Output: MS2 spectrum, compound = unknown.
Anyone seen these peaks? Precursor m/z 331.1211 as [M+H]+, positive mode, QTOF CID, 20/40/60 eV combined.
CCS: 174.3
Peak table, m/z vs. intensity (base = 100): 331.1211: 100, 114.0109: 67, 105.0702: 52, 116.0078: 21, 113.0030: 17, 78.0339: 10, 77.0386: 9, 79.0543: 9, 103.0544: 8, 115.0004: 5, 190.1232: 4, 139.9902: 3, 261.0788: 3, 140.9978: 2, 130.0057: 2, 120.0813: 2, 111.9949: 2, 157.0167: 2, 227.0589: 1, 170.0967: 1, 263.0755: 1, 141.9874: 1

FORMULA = C18H19ClN2O2
SMILES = c1nccc(C(=O)N(CCc2ccccc2)C2CCOC2)c1Cl
